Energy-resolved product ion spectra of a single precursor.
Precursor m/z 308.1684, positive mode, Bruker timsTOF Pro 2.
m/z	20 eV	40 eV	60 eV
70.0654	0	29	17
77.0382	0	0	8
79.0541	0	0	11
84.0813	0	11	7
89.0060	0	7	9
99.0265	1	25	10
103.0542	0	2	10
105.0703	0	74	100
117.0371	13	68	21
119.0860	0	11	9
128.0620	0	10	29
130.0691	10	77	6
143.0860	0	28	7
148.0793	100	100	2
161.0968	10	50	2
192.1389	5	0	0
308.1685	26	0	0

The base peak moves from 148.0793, C6H14NOS+, at the lowest energy to 105.0703, C8H9+, at the highest.
Q: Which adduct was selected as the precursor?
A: [M+H]+
Q: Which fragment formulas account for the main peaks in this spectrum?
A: 161.0968 C11H13O+, 148.0793 C6H14NOS+, 143.0860 C11H11+, 130.0691 C6H12NS+, 128.0620 C10H8+, 119.0860 C9H11+, 117.0371 C5H9OS+, 105.0703 C8H9+
Q: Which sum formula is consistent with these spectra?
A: C17H25NO2S
Q: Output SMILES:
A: Cc1ccc(CCCC(=O)N(C)C2CCS(=O)CC2)cc1
Q: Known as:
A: N-methyl-4-(4-methylphenyl)-N-(1-oxo-1lambda4-thian-4-yl)butanamide
